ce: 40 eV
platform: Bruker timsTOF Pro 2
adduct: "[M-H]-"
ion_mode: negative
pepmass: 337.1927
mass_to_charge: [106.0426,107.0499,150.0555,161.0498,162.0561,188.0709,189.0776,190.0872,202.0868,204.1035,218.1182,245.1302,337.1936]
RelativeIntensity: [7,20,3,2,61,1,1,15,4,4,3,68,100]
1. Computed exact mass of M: 338.1994
2. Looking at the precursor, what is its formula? C21H25N2O2-
3. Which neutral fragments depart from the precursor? C7H8 (toluene) to 245.1302
4. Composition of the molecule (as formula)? C21H26N2O2
5. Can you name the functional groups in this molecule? amide, phenol, tertiary amine, benzene ring, piperidine
6. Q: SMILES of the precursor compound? Cc1ccc(C(=O)NCC2CCN(Cc3ccccc3)CC2)cc1O
